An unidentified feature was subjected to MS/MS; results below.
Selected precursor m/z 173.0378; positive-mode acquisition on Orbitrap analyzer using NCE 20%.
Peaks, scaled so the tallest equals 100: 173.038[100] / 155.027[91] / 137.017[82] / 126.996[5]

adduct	[M+H]+
neutral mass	172.0306
precursor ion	C6H9N2O2S+
fragments	155.027 C6H7N2OS+; 137.017 C6H5N2S+; 126.996 C4H3N2OS+
neutral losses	H2O (water) to 155.027; H4O2 (two waters) to 137.017
formula	C6H8N2O2S
rdbe	4
groups	carboxylic acid, thiazole
smiles	CCNc1scnc1C(=O)O
